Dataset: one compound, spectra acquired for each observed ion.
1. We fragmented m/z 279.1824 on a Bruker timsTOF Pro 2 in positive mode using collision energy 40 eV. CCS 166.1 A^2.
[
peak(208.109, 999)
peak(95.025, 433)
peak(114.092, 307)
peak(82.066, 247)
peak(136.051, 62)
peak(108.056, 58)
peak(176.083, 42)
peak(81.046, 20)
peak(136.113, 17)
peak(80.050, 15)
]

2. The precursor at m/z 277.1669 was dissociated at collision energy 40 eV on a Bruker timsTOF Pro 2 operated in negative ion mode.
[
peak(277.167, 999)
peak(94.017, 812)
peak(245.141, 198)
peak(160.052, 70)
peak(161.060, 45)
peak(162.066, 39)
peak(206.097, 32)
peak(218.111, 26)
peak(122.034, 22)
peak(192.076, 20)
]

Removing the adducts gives 278.1751 from 279.1824 as [M+H]+, 278.1742 from 277.1669 as [M-H]-.
{"formula": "C14H22N4O2", "fragments": "from the [M+H]+ precursor, 208.109 C10H14N3O2+, 136.051 C6H6N3O+, 114.092 C6H12NO+, 95.025 C4H3N2O+, 82.066 C5H8N+", "smiles": "COC1CC(CN2CCCC2)N(C(=O)c2cn[nH]c2)C1"}
